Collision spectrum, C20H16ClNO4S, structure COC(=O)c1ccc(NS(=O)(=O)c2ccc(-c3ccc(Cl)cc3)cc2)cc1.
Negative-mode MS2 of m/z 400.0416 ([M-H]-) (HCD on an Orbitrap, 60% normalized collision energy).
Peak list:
major [30-100%]: 149.0484 [C8H7NO2-] 150.0562 [C8H8NO2-] 277.0672 | moderate [5-30%]: 91.0429 [C6H5N-] 122.0249 135.0283 203.0274 208.9892 276.0595 280.0544 336.0812 341.0297 [C18H12ClNO2S-] 400.0431 [C20H15ClNO4S-] | minor [0-5%]: 155.0056 [C6H5NO2S-] 250.9951 294.0689 340.0222 [C18H11ClNO2S-]
